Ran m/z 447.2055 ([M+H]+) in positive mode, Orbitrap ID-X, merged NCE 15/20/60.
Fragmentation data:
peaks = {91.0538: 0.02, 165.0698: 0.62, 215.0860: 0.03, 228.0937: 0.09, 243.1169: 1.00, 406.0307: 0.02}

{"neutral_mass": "446.1970", "precursor_ion": "C28H26F3N2+", "formula": "C28H25F3N2", "rdbe": "16", "smiles": "Cc1nc(CC2(C(F)(F)F)CC2)cn1C(c1ccccc1)(c1ccccc1)c1ccccc1"}
